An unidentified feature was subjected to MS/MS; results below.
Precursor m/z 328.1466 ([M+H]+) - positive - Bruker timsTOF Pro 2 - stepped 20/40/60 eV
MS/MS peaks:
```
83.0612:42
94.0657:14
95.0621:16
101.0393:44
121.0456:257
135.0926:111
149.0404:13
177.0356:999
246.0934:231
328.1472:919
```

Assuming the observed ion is [M+H]+, M is 328.1466 - 1.0073 = 327.1393 Da.
Formula: C18H18FN3O2, +3.1 ppm, RDBE 11 (one of 42 candidates at 10 ppm).
Annotated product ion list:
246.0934 C14H13FNO2+, loss of C4H6N2
177.0356 C10H6FO2+, loss of C8H13N3
121.0456 C8H6F+, loss of C10H13N3O2
83.0612 C4H7N2+, loss of C14H12FNO2
Bond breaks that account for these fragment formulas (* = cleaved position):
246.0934 *C1CCCN1C(=O)c1cc2c(C)ccc(F)c2o1
177.0356 *C(=O)c1cc2c(C)ccc(F)c2o1
83.0612 *c1ccnn1C
Matched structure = 5-[1-(7-fluoro-4-methyl-1-benzofuran-2-carbonyl)pyrrolidin-2-yl]-1-methyl-1H-pyrazole, C18H18FN3O2, Cc1ccc(F)c2oc(C(=O)N3CCCC3c3ccnn3C)cc12
